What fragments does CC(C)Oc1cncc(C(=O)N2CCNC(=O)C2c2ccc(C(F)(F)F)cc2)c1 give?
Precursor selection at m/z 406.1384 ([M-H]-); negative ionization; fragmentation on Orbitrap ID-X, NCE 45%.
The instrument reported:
ABUNDANT (> 30 %): 41.9981 [CNO-] / 93.0215 [C5H3NO-]
LESS ABUNDANT (5–30 %): 94.0294 [C5H4NO-] / 180.0626 [C10H8F2N-] / 200.0323 [C9H5F3NO-] / 241.0590 [C11H8F3N2O-] / 293.0540 [C14H8F3N2O2-] / 337.1167 [C17H16F3N2O2-]
LOW ABUNDANCE (≤ 5 %): 109.0164 [C5H3NO2-] / 121.0164 [C6H3NO2-] / 145.0264 [C7H4F3-] / 150.0554 [C8H8NO2-] / 162.0063 / 170.0218 [C8H3F3N-] / 192.1024 [C11H14NO2-] / 200.0686 [C10H9F3N-] / 269.0536 / 292.0460 [C14H7F3N2O2-] / 362.0751 / 363.0837 [C17H12F3N3O3-]
